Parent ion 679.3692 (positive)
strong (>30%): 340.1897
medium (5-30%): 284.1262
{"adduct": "[2M+H]+", "formula": "C17H21N7O", "smiles": "CCn1nnnc1-c1cccc(NC(=O)c2cnn(C(C)(C)C)c2)c1", "instrument": "Bruker timsTOF Pro 2", "collision_energy": "20 eV", "ccs": "266.7"}
